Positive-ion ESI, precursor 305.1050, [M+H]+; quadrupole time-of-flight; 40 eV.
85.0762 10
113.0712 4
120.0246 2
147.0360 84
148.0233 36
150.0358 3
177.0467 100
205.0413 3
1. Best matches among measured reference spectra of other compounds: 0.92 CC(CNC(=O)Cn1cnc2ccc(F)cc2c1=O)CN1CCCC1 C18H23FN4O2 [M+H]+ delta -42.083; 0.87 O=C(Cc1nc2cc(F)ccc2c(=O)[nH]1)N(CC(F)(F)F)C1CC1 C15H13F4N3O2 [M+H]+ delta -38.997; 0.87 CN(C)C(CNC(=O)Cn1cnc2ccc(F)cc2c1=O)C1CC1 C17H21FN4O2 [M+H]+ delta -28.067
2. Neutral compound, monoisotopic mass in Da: 304.0972
3. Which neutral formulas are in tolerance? C14H13FN4O3 (+1.8 ppm), C14H13F5N2 (-7.1 ppm), C8H18ClFN4O5 (+9.0 ppm); 54 CHNOPSFCl formulas within 10 ppm
4. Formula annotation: C14H13FN4O3
5. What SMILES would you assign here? c1nc2c(F)cccc2c(=O)n1CC(=O)N1CCNC(=O)C1
